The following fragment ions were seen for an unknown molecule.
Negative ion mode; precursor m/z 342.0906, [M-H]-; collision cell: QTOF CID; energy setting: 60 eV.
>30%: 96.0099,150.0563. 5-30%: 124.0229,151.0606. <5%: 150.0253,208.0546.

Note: [M-H]- assumed; M = 342.0906 + 1.0073 = 343.0979 Da.
80 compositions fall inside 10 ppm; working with C17H17N3O3S (-3.5 ppm; RDBE 11).
Peak-by-peak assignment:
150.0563 C8H8NO2-, loss of C9H8N2OS
124.0229 C6H6NS-, loss of C11H10N2O3
96.0099 C4H2NO2-, loss of C13H14N2OS
The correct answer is N-(3-cyano-4,5-dimethylthiophen-2-yl)-2-(1,3-dioxo-2,3,3a,4,7,7a-hexahydro-1H-isoindol-2-yl)acetamide, C17H17N3O3S, SMILES Cc1sc(NC(=O)CN2C(=O)C3CC=CCC3C2=O)c(C#N)c1C.
